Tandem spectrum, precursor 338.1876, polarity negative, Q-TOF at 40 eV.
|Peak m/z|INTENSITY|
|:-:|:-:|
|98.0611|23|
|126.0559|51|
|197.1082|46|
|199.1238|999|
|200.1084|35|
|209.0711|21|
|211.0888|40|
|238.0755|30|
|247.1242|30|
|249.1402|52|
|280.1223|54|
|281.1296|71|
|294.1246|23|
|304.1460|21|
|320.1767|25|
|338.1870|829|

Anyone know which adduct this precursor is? [M-H]-. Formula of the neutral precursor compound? C20H25N3O2. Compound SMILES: C(C)(C)c1c(C)nc2ccccc2c1NC(=O)C1CC(=O)N(CC)C1.
